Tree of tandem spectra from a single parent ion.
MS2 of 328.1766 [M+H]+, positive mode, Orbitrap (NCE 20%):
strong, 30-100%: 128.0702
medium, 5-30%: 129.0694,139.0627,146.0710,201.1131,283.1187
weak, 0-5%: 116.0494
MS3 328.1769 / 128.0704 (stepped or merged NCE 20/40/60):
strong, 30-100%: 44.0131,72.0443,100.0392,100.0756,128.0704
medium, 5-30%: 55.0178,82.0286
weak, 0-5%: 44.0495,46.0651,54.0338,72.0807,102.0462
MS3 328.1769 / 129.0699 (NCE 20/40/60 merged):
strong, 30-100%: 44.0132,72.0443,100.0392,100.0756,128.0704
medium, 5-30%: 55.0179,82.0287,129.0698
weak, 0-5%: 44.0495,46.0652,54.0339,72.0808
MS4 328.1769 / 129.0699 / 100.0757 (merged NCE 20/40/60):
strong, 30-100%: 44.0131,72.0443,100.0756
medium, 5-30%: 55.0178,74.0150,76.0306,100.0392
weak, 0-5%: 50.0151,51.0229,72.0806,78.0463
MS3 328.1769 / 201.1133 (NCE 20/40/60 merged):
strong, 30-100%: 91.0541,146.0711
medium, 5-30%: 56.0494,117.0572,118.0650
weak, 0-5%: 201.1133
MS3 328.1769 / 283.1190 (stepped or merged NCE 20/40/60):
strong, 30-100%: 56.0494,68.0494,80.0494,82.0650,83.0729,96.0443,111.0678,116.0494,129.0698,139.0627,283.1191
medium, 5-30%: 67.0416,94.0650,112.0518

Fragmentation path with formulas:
C17H22N5O2+, minus C11H12N4 gives C6H10NO2+
C17H22N5O2+, minus C6H9NO2 gives C11H13N4+
C17H22N5O2+, minus C2H7N gives C15H15N4O2+
{"formula": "C17H21N5O2", "smiles": "CCNC(=O)CCC(=O)N1CC(n2cc(-c3ccccc3)nn2)C1"}
